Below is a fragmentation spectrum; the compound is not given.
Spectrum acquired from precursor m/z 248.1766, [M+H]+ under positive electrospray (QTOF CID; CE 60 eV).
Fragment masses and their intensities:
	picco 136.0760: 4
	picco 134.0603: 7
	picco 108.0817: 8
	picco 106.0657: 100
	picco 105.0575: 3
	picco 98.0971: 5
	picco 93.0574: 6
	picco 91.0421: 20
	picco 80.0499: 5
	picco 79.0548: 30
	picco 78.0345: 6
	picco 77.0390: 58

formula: C14H21N3O
smiles: Cc1ccc(C(=O)N2CCC(CN)CC2)c(C)n1
